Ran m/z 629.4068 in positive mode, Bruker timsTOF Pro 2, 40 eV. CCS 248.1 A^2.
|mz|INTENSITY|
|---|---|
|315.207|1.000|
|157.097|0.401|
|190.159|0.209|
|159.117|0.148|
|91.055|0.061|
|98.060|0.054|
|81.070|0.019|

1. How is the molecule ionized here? [2M+H]+
2. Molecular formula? C19H26N2O2
3. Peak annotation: 315.207 C19H27N2O2+; 190.159 C13H20N+; 159.117 C12H15+; 157.097 C7H13N2O2+; 98.060 C5H8NO+; 91.055 C7H7+
4. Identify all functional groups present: amide; lactam; benzene ring
5. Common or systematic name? N-methyl-6-oxo-N-(2-phenylcyclohexyl)piperidine-2-carboxamide
6. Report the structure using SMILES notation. CN(C(=O)C1CCCC(=O)N1)C1CCCCC1c1ccccc1
